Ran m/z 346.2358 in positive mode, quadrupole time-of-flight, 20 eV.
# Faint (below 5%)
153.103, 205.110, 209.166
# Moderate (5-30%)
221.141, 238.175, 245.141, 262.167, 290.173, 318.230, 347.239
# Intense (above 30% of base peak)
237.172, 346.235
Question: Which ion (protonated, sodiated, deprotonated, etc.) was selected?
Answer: [M+H]+
Question: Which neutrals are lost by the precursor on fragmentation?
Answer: C4H8 (butene) to 290.173
Question: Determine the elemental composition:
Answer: C17H27N7O
Question: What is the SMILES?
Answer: CC(C)(C)n1cc(CN2CC(OC)CC2c2nc(C3CC3)n[nH]2)nn1
